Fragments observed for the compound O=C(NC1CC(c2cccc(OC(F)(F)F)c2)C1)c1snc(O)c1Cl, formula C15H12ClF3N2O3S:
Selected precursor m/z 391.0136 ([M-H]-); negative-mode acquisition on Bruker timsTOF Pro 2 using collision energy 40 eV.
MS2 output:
Strong (above 30% of base peak) at m/z 202.970	391.015 [C15H11ClF3N2O3S-].
Medium (5-30%) at m/z 90.941	250.048	84.991 [CF3O-]	132.940 [C3ClNOS-]	284.037	123.987	95.991.
Weak (below 5%) at m/z 139.969 [C4N2O2S-]	97.971.
